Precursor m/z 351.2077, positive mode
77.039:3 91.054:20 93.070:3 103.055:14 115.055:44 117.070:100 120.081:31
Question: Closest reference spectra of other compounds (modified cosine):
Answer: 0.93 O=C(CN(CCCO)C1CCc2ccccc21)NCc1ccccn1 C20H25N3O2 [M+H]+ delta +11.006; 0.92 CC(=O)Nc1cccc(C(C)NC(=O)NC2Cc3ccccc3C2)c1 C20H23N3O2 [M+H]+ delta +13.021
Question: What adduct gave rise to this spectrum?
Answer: [M+H]+
Question: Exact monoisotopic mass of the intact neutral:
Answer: 350.1994
Question: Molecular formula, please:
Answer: C22H26N2O2
Question: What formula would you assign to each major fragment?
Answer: 120.081 C8H10N+; 117.070 C9H9+; 115.055 C9H7+
Question: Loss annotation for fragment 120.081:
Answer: C14H17NO2
Question: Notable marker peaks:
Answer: 120.081 = phenylalanine immonium, 91.054 = benzyl/tropylium, 77.039 = phenyl
Question: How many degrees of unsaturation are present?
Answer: 11
Question: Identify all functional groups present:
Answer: amide; secondary amine; benzene ring; morpholine
Question: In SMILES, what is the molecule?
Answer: O=C(C(Cc1ccccc1)NC1Cc2ccccc2C1)N1CCOCC1
Question: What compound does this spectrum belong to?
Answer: 2-[(2,3-dihydro-1H-inden-2-yl)amino]-1-(morpholin-4-yl)-3-phenylpropan-1-one
Question: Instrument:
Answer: Bruker timsTOF Pro 2
Question: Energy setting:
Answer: 60 eV
Question: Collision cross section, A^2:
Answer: 182.8
